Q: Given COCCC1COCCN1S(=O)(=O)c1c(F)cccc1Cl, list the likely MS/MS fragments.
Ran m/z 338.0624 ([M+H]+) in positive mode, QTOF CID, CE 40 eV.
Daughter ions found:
**big peaks [above 30% of base peak]** 84.045 [C4H6NO+]; 144.986; 192.953 [C6H3ClFO2S+]
**mid-size peaks [5-30%]** 86.061 [C4H8NO+]; 112.076 [C6H10NO+]; 128.991 [C6H3ClF+]; 156.997
**small peaks [below 5%]** 176.958 [C6H3ClFOS+]
Collision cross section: 160.4
